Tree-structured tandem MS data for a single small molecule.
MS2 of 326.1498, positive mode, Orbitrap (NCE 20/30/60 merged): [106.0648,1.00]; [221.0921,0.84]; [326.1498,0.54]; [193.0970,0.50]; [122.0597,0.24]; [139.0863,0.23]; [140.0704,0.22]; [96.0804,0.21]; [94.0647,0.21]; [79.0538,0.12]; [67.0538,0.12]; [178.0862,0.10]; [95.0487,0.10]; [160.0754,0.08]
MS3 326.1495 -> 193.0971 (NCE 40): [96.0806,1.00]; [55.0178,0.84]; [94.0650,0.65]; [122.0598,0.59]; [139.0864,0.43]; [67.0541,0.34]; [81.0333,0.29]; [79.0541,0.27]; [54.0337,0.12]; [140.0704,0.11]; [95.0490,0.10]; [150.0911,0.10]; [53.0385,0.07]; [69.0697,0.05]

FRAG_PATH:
C18H20N3O3+ -(C8H7NO)-> C10H13N2O2+
Precursor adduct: [M+H]+. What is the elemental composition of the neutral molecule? C18H19N3O3. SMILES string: O=C1CC(C(=O)Nc2onc3c2CCCC3)CN1c1ccccc1. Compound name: 5-oxo-1-phenyl-N-(4,5,6,7-tetrahydro-2,1-benzoxazol-3-yl)pyrrolidine-3-carboxamide.
